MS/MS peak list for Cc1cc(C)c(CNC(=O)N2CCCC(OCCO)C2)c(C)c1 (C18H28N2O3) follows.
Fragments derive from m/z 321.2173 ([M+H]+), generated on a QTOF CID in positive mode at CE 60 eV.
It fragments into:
**+ (≤ 5 %)** 67.055; 82.065; 107.086
**++ (5–30 %)** 77.039; 79.055; 91.055; 93.071; 103.055; 115.055; 117.071; 118.079; 128.071; 131.087
**+++ (> 30 %)** 84.081; 105.071; 133.102
